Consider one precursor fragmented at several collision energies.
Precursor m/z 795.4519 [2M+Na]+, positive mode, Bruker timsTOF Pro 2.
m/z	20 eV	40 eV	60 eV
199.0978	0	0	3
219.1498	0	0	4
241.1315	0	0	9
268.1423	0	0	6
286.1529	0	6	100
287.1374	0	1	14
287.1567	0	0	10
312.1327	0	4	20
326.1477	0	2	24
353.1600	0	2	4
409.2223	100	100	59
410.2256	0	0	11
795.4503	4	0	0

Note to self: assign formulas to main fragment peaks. 286.1529 C14H21N3NaO2+
Which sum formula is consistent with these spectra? C21H30N4O3
Molecular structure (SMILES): Cc1cc(C)c(NC(=O)CN(C)CC(=O)Nc2cc(C(C)(C)C)no2)c(C)c1
